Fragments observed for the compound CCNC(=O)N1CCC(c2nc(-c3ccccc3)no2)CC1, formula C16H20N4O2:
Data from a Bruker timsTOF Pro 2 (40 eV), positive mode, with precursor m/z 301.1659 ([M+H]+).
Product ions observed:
                 Mass    relative abundance
               77.039                   119
               82.066                    36
               84.081                   202
               94.066                    97
              110.061                    67
              112.076                   185
              119.061                    29
              145.040                   999
              145.077                    24
